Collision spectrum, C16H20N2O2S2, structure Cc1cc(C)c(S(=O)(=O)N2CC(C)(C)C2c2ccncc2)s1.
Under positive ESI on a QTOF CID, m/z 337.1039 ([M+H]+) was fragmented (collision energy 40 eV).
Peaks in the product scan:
>30%	105.0457 [C6H5N2+], 79.0426 [C5H5N+], 161.1083 [C10H13N2+], 147.0923 [C9H11N2+]
5-30%	134.0968 [C9H12N+], 281.0416 [C12H13N2O2S2+], 120.0812 [C8H10N+], 133.0777, 144.0815 [C10H10N+], 146.0847 [C9H10N2+], 93.0581 [C6H7N+], 120.0689 [C7H8N2+], 119.0608 [C7H7N2+], 158.9942 [C6H7OS2+], 132.0818 [C9H10N+], 127.0219
Collision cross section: 181.0
